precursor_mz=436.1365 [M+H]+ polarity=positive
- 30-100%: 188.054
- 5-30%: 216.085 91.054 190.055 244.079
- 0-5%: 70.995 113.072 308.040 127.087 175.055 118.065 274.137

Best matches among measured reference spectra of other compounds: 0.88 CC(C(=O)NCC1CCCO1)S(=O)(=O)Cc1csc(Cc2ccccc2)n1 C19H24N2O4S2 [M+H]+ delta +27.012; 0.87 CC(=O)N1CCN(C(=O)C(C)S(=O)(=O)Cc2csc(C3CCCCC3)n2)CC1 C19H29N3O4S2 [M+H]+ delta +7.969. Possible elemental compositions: C20H25N3O4S2 (+1.3 ppm), C13H23F2N3O11 (-1.9 ppm), C15H23F2N7O2S2 (-7.0 ppm), C15H29ClF2N3O3PS (-7.3 ppm), C16H31Cl2NO6S (+9.9 ppm); 210 CHNOPSFCl formulas within 10 ppm. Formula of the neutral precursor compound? C20H25N3O4S2. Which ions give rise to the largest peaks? 190.055 C7H12NO3S+; 188.054 C11H10NS+; 91.054 C7H7+. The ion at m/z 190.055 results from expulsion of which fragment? C13H14N2OS. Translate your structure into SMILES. CC(=O)N1CCN(C(=O)C(C)S(=O)(=O)Cc2csc(Cc3ccccc3)n2)CC1. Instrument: Bruker timsTOF Pro 2. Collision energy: 40 eV. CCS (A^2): 193.9.
